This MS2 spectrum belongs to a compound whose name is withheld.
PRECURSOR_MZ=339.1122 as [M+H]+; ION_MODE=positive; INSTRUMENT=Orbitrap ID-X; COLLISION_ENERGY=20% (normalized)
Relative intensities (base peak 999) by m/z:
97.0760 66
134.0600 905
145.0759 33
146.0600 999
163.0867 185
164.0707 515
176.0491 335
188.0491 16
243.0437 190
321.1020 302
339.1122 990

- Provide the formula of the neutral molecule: C14H18N4O4S
- In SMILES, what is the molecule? Cc1cnn(C)c1S(=O)(=O)NCC(Cc1ccccn1)C(=O)O
